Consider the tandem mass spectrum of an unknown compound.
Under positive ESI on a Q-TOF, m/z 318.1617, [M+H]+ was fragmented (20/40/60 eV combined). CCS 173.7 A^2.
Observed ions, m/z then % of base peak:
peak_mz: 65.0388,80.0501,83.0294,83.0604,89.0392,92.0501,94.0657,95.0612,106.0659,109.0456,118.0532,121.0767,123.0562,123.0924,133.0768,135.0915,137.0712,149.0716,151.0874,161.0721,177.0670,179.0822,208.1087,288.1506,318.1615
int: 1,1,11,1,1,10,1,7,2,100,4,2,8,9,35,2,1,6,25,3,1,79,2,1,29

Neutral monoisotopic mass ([M+H]+): 318.1617 - 1.0073 = 317.1544 Da
Tolerance 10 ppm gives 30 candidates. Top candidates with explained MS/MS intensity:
C10H20FN9S -0.7 ppm, 100%
C17H20FN3O2 +1.5 ppm, 100%
C14H21F2N3O3 -2.1 ppm, 100%
Fragment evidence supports C17H20FN3O2 and C10H20FN9S equally; accepted formula C17H20FN3O2 at +1.5 ppm with RDBE 9.
Peak-by-peak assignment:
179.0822 C9H11N2O2+, loss of C8H10FN
109.0456 C7H6F+, loss of C10H15N3O2; fluorobenzyl
Matched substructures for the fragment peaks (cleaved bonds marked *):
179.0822 *C(=O)c1cn(C)nc1C1CCOC1
109.0456 *Cc1ccc(F)cc1
The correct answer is N-[(4-fluorophenyl)methyl]-N,1-dimethyl-3-(oxolan-3-yl)-1H-pyrazole-4-carboxamide, C17H20FN3O2, SMILES CN(Cc1ccc(F)cc1)C(=O)c1cn(C)nc1C1CCOC1.
